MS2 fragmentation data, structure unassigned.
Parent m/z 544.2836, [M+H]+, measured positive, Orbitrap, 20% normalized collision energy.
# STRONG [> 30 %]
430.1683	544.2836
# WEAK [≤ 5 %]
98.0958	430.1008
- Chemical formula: C27H35F2N7O3
- 2D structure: COc1cc(C(=O)NC2CCN(C)CC2)ccc1Nc1ncc2c(n1)N(C1CCCC1)CC(F)(F)C(=O)N2C
